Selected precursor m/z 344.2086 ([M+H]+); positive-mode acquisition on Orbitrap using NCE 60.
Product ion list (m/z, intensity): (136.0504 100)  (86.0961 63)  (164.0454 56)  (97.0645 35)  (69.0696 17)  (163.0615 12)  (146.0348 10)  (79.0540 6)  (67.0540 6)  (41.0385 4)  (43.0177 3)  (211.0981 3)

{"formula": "C18H25N5O2", "smiles": "O=C(NCC1(N2CCCCC2)CCOCC1)c1ccc2[nH]cnc2n1"}
